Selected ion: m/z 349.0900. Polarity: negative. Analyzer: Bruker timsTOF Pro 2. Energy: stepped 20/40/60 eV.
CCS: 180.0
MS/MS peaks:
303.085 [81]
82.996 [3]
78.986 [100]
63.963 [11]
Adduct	[M+HCOO]-
Candidate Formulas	C12H20N2O3S2 (+0.9 ppm), C14H19Cl2FN2 (+2.8 ppm), C15H11F3N4 (-5.9 ppm), C12H14F6O2 (+6.6 ppm), C14H18F2O3S (-8.8 ppm); 59 CHNOPSFCl formulas within 10 ppm
Formula	C12H20N2O3S2
Fragments	303.085 C12H19N2O3S2-, 78.986 CH3O2S-, 63.963 O2S-
Groups	sulfone; urea; thiophene
Smiles	CC(CCS(C)(=O)=O)NC(=O)NC(C)c1cccs1
